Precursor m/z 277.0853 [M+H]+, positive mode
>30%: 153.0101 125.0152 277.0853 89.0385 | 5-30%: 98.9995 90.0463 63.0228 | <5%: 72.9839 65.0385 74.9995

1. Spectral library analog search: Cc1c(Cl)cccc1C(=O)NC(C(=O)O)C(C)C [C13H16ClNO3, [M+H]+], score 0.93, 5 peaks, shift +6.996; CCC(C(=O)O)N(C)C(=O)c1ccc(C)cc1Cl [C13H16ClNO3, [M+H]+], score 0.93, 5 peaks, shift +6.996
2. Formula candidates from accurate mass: C13H13ClN4O (+0.9 ppm), C8H18F2N2O2S2 (+0.9 ppm), C9H18ClFO6 (+1.6 ppm), C11H9FN6O2 (+3.3 ppm); 20 CHNOPSFCl formulas within 5 ppm
3. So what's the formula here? C13H13ClN4O
4. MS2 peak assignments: 153.0101 C8H6ClO+; 125.0152 C7H6Cl+; 90.0463 C7H6+; 89.0385 C7H5+
5. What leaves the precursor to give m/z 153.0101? C5H8N4
6. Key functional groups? amide; benzene ring; aryl chloride
7. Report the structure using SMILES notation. Cc1cccc(C(=O)N2CCn3cnnc3C2)c1Cl
8. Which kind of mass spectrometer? Orbitrap ID-X, MSn scans merged into one pseudo-MS2
9. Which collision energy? stepped or merged NCE 20/40/45/60
